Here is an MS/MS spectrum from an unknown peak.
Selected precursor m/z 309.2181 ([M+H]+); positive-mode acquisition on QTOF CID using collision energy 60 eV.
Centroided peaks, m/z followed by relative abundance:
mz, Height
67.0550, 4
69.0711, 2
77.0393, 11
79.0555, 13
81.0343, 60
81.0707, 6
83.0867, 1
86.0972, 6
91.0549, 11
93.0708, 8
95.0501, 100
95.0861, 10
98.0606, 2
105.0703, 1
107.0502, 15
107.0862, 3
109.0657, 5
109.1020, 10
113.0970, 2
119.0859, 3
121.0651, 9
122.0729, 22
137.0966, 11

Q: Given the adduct [M+H]+, what is the neutral mass? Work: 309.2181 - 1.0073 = 308.2108 Da.
14 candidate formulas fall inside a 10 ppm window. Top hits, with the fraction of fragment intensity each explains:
C17H28N2O3 +2.7 ppm, 100%
C15H25FN6 -5.4 ppm, 42%
C10H25FN8O2 +7.7 ppm, 25%
C12H26F2N6O -9.1 ppm, 25%
With C17H28N2O3, the peak at m/z 95.0501 becomes C6H7O+; with C15H25FN6 it stays unassigned.
The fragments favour C17H28N2O3 (+2.7 ppm; RDBE 5).
With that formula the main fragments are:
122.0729 C8H10O+, loss of C9H19N2O2
107.0502 C7H7O+, loss of C10H22N2O2
95.0501 C6H7O+, loss of C11H22N2O2
91.0549 C7H7+, loss of C10H22N2O3
81.0343 C5H5O+, loss of C12H24N2O2
79.0555 C6H7+, loss of C11H22N2O3
77.0393 C6H5+, loss of C11H24N2O3
Explained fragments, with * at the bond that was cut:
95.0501 *C(*)C1CCOCC1
81.0343 *C(*)c1ccco1
Everything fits 3-[1-(furan-2-yl)-2,2-dimethylpropyl]-1-[1-(oxan-4-yl)ethyl]urea, C17H28N2O3, SMILES CC(NC(=O)NC(c1ccco1)C(C)(C)C)C1CCOCC1.
